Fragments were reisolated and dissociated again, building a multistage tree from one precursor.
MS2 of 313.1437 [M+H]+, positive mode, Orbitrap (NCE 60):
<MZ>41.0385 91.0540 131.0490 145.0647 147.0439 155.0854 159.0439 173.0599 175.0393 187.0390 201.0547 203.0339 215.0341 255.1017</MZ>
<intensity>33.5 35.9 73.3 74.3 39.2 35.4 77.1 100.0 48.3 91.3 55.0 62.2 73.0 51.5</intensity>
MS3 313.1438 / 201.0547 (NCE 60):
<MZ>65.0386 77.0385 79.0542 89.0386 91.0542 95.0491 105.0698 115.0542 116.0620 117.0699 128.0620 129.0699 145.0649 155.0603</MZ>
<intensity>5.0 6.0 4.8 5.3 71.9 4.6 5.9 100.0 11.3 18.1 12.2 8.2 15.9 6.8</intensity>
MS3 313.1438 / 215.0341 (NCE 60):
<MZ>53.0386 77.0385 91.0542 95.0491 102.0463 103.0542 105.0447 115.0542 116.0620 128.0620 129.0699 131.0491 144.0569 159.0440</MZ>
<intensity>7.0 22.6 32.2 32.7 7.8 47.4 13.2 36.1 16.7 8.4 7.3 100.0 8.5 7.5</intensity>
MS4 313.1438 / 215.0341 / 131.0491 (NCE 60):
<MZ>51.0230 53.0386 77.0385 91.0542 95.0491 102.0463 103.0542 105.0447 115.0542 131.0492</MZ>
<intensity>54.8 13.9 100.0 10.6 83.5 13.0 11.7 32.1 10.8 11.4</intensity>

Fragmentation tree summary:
C19H21O4+, minus C7H12O gives C12H9O3+
C19H21O4+, minus C7H14 gives C12H7O4+
Best-fit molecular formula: C19H20O4. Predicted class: Pyranocoumarins. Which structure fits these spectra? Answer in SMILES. C=CC(C)(C)c1c2c(c(O)c3ccc(=O)oc13)C=CC(C)(C)O2. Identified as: nor-Dentatin.
